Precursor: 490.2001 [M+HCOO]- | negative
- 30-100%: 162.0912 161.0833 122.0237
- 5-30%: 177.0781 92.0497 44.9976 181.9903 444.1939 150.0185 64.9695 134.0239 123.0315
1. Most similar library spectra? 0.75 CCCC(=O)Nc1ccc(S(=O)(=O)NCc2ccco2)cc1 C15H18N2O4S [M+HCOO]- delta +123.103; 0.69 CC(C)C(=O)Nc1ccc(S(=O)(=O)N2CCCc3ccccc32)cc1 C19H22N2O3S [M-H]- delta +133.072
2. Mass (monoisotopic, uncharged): 445.2035
3. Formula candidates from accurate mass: C14H30F2N7O5P (+1.1 ppm), C15H27N9O7 (-3.3 ppm), C23H31N3O4S (-3.7 ppm), C18H28F5N3O4 (+4.3 ppm); 67 CHNOPSFCl formulas within 5 ppm
4. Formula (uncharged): C23H31N3O4S
5. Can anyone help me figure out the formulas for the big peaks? 181.9903 C7H4NO3S-; 162.0912 C10H12NO-; 92.0497 C6H6N-
6. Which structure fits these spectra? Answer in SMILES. CC(C)C(=O)Nc1ccc(S(=O)(=O)NCCCN2CCOC(c3ccccc3)C2)cc1
7. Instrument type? Orbitrap ID-X
8. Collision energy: NCE 60
